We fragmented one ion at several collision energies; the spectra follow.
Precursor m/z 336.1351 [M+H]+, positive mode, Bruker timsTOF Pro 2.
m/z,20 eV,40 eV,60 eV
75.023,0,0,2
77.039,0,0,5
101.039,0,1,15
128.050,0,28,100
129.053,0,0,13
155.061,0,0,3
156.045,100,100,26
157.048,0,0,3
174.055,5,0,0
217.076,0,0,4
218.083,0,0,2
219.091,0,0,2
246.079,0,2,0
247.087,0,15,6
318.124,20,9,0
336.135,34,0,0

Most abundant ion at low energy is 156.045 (C10H6NO+); at high energy it is 128.050 (C9H6N+).
Q: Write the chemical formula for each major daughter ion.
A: 318.124 C19H16N3O2+, 247.087 C16H11N2O+, 156.045 C10H6NO+, 128.050 C9H6N+, 101.039 C8H5+
Q: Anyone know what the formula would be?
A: C19H17N3O3
Q: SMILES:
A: NC(=O)CCOc1ccc(NC(=O)c2cccc3cccnc23)cc1
